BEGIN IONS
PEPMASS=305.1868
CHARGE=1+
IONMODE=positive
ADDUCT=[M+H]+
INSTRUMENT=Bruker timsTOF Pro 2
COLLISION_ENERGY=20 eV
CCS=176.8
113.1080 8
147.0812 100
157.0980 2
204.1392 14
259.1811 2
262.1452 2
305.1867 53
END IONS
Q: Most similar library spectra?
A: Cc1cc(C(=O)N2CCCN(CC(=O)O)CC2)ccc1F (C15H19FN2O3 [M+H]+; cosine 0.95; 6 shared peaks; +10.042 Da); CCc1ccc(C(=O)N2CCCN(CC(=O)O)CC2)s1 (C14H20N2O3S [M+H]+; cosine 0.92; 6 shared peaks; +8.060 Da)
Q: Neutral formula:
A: C17H24N2O3
Q: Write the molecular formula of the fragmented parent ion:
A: C17H25N2O3+
Q: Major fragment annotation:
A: 204.1392 C13H18NO+, 147.0812 C10H11O+, 113.1080 C6H13N2+
Q: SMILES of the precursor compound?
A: CC(C)c1ccc(C(=O)N2CCCN(CC(=O)O)CC2)cc1
